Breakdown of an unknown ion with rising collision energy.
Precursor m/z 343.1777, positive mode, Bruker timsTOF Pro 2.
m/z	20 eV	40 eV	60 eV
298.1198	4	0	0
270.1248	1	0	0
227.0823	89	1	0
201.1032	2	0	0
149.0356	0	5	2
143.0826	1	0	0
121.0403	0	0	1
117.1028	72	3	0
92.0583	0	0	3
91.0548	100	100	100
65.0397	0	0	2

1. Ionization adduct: [M+H]+
2. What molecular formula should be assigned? C18H22N4O3
3. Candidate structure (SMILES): CC(NC(=O)Nc1ccnc(OCc2ccccc2)c1)C(=O)N(C)C
